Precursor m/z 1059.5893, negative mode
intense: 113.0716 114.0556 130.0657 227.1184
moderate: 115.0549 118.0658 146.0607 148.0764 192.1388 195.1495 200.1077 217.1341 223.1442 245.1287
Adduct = [M+HCOO]-
Formula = C58H78N8O8
Fragments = 223.1442 C12H19N2O2-; 195.1495 C11H19N2O-
Rdbe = 24
Smiles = CNC(C)C(=O)NC(C(=O)N1CCCC1C(=O)NC1c2ccccc2CC1OCC#CC#CCOC1Cc2ccccc2C1NC(=O)C1CCCN1C(=O)C(NC(=O)C(C)NC)C1CCCCC1)C1CCCCC1
Instrument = Orbitrap ID-X
Collision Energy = NCE 60%
